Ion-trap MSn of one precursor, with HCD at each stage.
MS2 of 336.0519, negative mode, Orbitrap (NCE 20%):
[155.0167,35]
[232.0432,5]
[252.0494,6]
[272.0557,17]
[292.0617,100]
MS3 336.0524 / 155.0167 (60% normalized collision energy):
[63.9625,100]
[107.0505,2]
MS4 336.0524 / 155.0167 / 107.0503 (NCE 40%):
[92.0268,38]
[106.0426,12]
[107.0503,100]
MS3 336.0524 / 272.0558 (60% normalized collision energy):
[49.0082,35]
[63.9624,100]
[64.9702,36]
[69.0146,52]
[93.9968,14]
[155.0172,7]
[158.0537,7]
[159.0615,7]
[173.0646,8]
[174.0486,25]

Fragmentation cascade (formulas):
C13H13F3NO4S-, minus C6H6F3NO2 gives C7H7O2S-, minus OS gives C7H7O-
C13H13F3NO4S-, minus CHFO2 gives C12H12F2NO2S-
ADDUCT	[M-H]-
FORMULA	C13H14F3NO4S
SMILES	Cc1cccc(S(=O)(=O)N2CCC(C(=O)O)(C(F)(F)F)C2)c1
